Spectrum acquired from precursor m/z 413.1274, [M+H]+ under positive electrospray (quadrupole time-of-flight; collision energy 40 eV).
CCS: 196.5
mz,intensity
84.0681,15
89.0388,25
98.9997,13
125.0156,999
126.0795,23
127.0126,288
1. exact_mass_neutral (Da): 412.1190
2. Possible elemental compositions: C21H26Cl2O4 (-1.7 ppm), C10H26FN4O8PS (+2.0 ppm), C22H21ClN2O4 (+2.8 ppm), C10H23F3N6O4S2 (+6.5 ppm), C19H22ClF5O2 (-6.6 ppm); 208 CHNOPSFCl formulas within 10 ppm
3. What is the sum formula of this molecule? C22H21ClN2O4
4. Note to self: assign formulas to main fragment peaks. 125.0156 C7H6Cl+
5. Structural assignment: O=C(COc1ccc2ccc(=O)oc2c1)N1CCN(Cc2ccc(Cl)cc2)CC1
